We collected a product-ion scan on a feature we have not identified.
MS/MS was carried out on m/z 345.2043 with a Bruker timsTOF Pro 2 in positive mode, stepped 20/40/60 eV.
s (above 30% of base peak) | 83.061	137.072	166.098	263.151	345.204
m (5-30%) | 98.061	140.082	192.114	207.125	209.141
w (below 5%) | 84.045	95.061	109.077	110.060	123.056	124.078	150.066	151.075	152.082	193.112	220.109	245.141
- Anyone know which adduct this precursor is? [M+H]+
- Mass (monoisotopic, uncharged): 344.1961
- What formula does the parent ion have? C17H25N6O2+
- Note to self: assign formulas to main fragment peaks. 263.151 C13H19N4O2+; 209.141 C10H17N4O+; 166.098 C8H12N3O+; 137.072 C7H9N2O+; 83.061 C4H7N2+
- What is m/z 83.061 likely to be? C4H7N2+
- Formula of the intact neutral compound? C17H24N6O2
- Index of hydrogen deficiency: 9
- Structure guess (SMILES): COc1cc(C)nc(N2CCN(C(=O)CCn3cc(C)cn3)CC2)n1
